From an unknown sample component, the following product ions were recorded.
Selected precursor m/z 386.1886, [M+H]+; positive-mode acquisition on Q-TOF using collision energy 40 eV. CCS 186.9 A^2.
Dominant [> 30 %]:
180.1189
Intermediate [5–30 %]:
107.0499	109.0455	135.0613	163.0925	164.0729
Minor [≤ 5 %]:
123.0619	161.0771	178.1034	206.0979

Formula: C21H24FN3O3
Smiles: NC(=O)COc1cccc(CNC(=O)N2CCC(Cc3ccc(F)cc3)C2)c1
